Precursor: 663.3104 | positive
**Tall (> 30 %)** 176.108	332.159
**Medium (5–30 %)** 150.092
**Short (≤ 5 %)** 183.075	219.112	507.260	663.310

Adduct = [2M+H]+
Formula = C15H20F3N3O2
Smiles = CCC(=O)Nc1ccc(C(C)NC(=O)NCCC(F)(F)F)cc1
Instrument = Bruker timsTOF Pro 2
Collision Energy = 20 eV
Ccs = 238.8
